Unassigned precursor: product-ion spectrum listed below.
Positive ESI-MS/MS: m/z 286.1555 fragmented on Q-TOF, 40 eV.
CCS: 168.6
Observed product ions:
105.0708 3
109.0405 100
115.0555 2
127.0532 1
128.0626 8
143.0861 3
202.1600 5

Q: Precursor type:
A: [M+H]+
Q: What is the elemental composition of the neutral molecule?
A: C16H19N3O2
Q: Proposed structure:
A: Cn1cc(C(=O)NCC2CCOC2c2ccccc2)cn1
Q: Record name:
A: 1-methyl-N-{[(2S,3R)-2-phenyloxolan-3-yl]methyl}-1H-pyrazole-4-carboxamide
